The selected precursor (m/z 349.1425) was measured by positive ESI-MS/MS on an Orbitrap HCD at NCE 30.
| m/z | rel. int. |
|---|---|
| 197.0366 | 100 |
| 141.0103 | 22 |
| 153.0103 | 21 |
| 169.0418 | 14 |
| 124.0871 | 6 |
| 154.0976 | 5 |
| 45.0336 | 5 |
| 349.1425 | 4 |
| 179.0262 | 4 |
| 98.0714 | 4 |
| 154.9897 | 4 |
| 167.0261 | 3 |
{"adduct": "[M+H]+", "neutral_mass": "348.1353", "precursor_ion": "C17H22ClN4O2+", "formula": "C17H21ClN4O2", "rdbe": "9", "name": "1-[1-(5-chloro-2-propoxybenzoyl)azetidin-3-yl]-3,5-dimethyl-1H-1,2,4-triazole", "smiles": "CCCOc1ccc(Cl)cc1C(=O)N1CC(n2nc(C)nc2C)C1"}
